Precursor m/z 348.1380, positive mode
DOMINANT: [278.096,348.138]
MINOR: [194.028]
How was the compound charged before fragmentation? [M+H]+. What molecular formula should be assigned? C17H21N3O3S. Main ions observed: 278.096 C13H16N3O2S+, 194.028 C9H8NO2S+. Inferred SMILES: CCCC(=O)N1CCN(S(=O)(=O)c2cccc3cnccc23)CC1. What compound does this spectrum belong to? 1-[4-(isoquinoline-5-sulfonyl)piperazin-1-yl]butan-1-one. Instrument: Bruker timsTOF Pro 2. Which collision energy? 20 eV. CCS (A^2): 176.6.
